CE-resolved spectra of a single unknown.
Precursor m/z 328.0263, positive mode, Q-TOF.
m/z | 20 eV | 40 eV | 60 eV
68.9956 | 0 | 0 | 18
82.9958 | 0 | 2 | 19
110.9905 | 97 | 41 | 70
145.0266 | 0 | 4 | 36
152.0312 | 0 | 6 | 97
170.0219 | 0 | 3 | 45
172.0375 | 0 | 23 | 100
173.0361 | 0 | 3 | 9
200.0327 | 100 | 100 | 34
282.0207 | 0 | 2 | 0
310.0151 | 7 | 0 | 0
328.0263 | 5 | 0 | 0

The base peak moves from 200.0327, C9H5F3NO+, at the lowest energy to 172.0375, C8H5F3N+, at the highest.
{"adduct": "[M+H]+", "formula": "C14H8F3NO3S", "smiles": "O=C(OCc1nc2cc(C(F)(F)F)ccc2o1)c1ccsc1"}
